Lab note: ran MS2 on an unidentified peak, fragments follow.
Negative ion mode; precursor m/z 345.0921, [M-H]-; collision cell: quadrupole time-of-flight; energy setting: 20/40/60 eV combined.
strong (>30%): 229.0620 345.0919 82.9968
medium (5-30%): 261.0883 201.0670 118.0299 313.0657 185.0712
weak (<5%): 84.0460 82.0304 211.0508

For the [M-H]- case the neutral comes to 345.0921 + 1.0073 = 346.0994 Da.
Of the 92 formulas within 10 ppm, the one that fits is C17H18N2O4S (+1.9 ppm, RDBE 10).
Taking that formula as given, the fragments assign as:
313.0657 C16H13N2O3S-, loss of methanol (CH4O)
261.0883 C13H13N2O4-, loss of C4H4S
229.0620 C12H9N2O3-, loss of C5H8OS
201.0670 C11H9N2O2-, loss of C6H8O2S
185.0712 C11H9N2O-, loss of C6H8O3S
118.0299 C7H4NO-, loss of C10H13NO3S
84.0460 C4H6NO-, loss of C13H11NO3S
82.9968 C4H3S-, loss of C13H14N2O4
Final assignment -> methyl 4-{[3-(thiophene-2-amido)phenyl]formamido}butanoate, C17H18N2O4S, COC(=O)CCCNC(=O)c1cccc(NC(=O)c2cccs2)c1
